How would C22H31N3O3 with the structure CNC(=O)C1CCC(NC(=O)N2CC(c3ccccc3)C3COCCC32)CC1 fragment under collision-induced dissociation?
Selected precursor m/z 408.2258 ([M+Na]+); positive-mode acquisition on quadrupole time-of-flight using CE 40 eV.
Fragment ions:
major (over 30%):
205.095 [C9H14N2NaO2+]
moderate (5 to 30%):
99.094 [C5H11N2+]	111.091 [C6H11N2+]	134.092	408.222 [C22H31N3NaO3+]
minor (up to 5%):
105.068
